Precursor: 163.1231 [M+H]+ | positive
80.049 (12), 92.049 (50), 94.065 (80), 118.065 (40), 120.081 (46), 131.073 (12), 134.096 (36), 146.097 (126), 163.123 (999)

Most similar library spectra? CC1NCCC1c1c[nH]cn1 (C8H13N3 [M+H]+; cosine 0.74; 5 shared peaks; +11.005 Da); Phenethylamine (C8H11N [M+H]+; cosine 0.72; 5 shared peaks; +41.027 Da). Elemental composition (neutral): C10H14N2. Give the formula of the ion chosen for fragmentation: C10H15N2+. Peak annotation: 146.097 C10H12N+, 134.096 C9H12N+, 120.081 C8H10N+, 118.065 C8H8N+, 94.065 C6H8N+, 92.049 C6H6N+. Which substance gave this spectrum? 3-(piperidin-2-yl)pyridine. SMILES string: c1cncc(C2CCCCN2)c1. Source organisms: Nicotiana glauca, Anabasis aphylla, Nicotiana tabacum, Duboisia myoporoides and others. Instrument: Orbitrap ID-X. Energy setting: 20% (normalized).
